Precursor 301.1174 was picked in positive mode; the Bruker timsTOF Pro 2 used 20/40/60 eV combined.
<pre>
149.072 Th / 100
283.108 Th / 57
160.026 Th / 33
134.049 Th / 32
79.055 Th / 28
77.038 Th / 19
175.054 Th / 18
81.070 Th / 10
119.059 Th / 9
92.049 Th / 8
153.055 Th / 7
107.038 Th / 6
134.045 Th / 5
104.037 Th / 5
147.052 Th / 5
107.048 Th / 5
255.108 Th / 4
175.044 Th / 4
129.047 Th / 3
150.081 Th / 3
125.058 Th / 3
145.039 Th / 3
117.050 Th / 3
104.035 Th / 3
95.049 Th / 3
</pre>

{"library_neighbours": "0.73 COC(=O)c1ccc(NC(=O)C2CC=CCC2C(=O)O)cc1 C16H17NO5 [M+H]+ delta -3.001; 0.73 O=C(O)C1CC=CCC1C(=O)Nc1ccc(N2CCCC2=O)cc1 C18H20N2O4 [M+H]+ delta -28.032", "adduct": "[M+H]+", "neutral_mass": "300.1110", "formula": "C16H16N2O4", "rdbe": "10", "groups": "carboxylic acid; amide; methoxy; nitrile; benzene ring", "smiles": "C(=O)(Nc1cc(C#N)ccc1OC)C1CC=CCC1C(=O)O"}
